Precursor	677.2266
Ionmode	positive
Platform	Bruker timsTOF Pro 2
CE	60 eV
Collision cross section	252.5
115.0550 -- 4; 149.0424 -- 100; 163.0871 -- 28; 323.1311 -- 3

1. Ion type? [2M+H]+
2. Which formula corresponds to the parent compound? C19H18N2O2S
3. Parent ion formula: C38H37N4O4S2+
4. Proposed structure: O=C1NCCc2ccc(NC(=O)C3SCCc4ccccc43)cc21
